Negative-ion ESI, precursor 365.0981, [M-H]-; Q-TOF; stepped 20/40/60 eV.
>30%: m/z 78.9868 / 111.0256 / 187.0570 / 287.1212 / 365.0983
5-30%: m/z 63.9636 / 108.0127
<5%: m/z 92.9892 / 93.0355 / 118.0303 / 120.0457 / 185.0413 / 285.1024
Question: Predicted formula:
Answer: C17H19FN2O4S
Question: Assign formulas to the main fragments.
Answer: 287.1212 C16H16FN2O2-, 187.0570 C12H8FO-, 78.9868 CH3O2S-
Question: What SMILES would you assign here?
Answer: O=S(C)(=O)N(C)CC(=O)NCc1ccc(Oc2ccc(F)cc2)cc1
